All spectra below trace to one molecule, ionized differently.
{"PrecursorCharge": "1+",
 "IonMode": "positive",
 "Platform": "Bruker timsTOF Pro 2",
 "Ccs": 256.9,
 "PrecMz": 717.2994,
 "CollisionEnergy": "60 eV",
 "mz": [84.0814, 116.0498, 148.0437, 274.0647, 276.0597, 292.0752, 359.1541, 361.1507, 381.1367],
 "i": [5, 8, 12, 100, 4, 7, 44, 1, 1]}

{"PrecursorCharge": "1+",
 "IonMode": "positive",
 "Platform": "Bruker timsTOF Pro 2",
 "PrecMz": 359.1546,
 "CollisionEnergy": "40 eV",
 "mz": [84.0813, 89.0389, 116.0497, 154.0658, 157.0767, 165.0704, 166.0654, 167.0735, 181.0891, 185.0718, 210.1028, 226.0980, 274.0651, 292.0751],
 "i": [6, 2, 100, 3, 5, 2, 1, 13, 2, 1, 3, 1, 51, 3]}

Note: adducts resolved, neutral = 358.1461 from 717.2994 as [2M+H]+, 358.1473 from 359.1546 as [M+H]+.
{"formula": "C18H22N4O2S", "fragments": "from the [2M+H]+ precursor, 274.0647 C13H12N3O2S+; 148.0437 C5H10NO2S+; 116.0498 C8H6N+; 84.0814 C5H10N+", "smiles": "Cc1nn(Cc2ccccc2C#N)c(C)c1S(=O)(=O)N1CCCCC1", "name": "2-{[3,5-dimethyl-4-(piperidine-1-sulfonyl)-1H-pyrazol-1-yl]methyl}benzonitrile"}
